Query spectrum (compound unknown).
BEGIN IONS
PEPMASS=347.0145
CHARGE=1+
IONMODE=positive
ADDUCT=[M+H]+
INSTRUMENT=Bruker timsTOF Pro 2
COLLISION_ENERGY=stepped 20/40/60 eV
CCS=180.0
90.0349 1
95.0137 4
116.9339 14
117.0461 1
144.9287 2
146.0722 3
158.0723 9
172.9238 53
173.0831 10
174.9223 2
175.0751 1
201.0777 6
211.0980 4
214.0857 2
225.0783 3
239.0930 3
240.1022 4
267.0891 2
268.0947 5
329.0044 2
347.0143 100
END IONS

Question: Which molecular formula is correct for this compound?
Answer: C14H11BrN4O2
Question: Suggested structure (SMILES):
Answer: Cn1cnc(-c2cccc(NC(=O)c3ccc(Br)o3)c2)n1
